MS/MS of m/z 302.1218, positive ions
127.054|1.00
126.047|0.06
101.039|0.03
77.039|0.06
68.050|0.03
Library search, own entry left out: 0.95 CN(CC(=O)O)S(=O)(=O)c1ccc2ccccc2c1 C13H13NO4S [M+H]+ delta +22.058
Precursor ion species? [M+H-H2O]+
Empirical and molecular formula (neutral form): C17H21NO3S
Which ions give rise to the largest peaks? 127.054 C10H7+, 126.047 C10H6+, 77.039 C6H5+
IHD? 8
Which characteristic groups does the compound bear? alcohol; sulfonamide; benzene ring
Which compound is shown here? N-[(3-hydroxycyclohexyl)methyl]naphthalene-2-sulfonamide
Structure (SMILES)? O=S(=O)(NCC1CCCC(O)C1)c1ccc2ccccc2c1
Which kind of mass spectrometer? Bruker timsTOF Pro 2
CE: 60 eV
Collision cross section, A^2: 166.8
